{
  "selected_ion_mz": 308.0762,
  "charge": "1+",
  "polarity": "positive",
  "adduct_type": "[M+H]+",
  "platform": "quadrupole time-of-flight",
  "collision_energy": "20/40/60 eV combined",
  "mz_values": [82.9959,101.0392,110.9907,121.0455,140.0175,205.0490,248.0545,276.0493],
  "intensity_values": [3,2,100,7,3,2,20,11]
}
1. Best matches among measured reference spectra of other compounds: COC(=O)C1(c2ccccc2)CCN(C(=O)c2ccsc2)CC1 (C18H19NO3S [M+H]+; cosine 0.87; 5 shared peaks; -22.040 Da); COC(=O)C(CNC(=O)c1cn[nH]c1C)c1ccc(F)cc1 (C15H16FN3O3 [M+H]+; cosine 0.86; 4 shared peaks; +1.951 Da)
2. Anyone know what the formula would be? C15H14FNO3S
3. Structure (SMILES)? COC(=O)C(CNC(=O)c1cccs1)c1ccc(F)cc1
